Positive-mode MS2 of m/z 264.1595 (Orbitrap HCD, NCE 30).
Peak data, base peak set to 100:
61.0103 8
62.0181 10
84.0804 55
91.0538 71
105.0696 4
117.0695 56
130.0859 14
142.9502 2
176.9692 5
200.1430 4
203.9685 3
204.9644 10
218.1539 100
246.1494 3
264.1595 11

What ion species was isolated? [M+H]+
Neutral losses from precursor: CH2O2 (formic acid (or H2O + CO)) to 218.1539
Deduce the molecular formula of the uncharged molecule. C15H21NO3
Annotated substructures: carboxylic acid, alcohol, secondary amine, benzene ring
SMILES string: O=C(O)C1(NC(CO)Cc2ccccc2)CCCC1
